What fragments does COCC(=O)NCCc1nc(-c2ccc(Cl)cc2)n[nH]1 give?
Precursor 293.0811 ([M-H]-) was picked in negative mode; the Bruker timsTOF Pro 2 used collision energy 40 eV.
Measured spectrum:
221.0597 (0.51) [C10H10ClN4-]
204.0328 (0.04) [C10H7ClN3-]
192.0330 (1.00) [C9H7ClN3-]
191.0255 (0.16)
156.0566 (0.03) [C9H6N3-]
149.0034 (0.05)
